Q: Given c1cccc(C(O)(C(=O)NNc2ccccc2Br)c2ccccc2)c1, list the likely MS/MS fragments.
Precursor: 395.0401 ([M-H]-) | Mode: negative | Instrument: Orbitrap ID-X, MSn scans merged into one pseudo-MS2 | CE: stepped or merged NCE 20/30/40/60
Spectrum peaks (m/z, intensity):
78.9185(1.00) Br- / 395.0388(0.49) C20H16BrN2O2- / 169.9606(0.24) C6H5BrN- / 211.0762(0.11) C14H11O2- / 210.0677(0.05) C14H10O2- / 90.0348(0.04) C6H4N- / 41.9982(0.04) CNO- / 210.9502(0.03) C7H4BrN2O-
